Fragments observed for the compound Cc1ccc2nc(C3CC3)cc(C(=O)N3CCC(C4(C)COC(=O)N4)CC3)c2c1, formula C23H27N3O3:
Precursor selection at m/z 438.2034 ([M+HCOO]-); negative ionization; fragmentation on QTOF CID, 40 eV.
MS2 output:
182.0977 100
293.1659 90
392.1974 64
348.2064 22
225.1051 21
98.0250 15
364.2027 9
349.1896 4
